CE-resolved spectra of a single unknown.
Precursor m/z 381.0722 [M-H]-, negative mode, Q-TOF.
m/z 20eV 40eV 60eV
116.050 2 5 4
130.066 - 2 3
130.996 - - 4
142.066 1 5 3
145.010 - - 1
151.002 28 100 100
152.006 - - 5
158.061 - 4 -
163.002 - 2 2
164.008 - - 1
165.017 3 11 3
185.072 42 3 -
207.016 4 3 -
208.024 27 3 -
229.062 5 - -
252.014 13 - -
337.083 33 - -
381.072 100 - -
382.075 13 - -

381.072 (C20H14FN2O3S-) dominates at low energy and 151.002 (C8H4FS-) at high energy.
Give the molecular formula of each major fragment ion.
337.083 C19H14FN2OS-, 252.014 C11H7FNO3S-, 208.024 C10H7FNOS-, 185.072 C11H9N2O-, 151.002 C8H4FS-
Suggest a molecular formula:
C20H15FN2O3S
Structure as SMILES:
O=C(NC(Cc1c[nH]c2ccccc12)C(=O)O)c1cc2cc(F)ccc2s1
Any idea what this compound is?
(2S)-2-[(5-fluoro-1-benzothiophen-2-yl)formamido]-3-(1H-indol-3-yl)propanoic acid
